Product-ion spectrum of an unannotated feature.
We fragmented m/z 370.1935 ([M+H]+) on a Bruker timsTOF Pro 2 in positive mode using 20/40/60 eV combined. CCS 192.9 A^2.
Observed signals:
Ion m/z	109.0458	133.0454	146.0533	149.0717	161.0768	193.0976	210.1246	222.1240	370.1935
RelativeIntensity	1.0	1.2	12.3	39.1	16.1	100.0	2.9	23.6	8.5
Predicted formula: C21H24FN3O2
Give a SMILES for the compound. C(=O)(c1nn(C)c2c1CC(C)OC2C)N1CC=C(c2ccccc2F)CC1
